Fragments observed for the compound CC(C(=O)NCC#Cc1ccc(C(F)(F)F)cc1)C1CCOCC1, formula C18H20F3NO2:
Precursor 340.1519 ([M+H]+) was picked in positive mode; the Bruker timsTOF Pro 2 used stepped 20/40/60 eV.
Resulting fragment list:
79.055	3
83.050	95
95.086	14
96.082	5
97.066	81
113.097	12
133.045	18
140.107	3
141.091	59
163.036	2
181.046	3
182.034	8
183.042	100
200.069	21
201.053	49
340.152	60
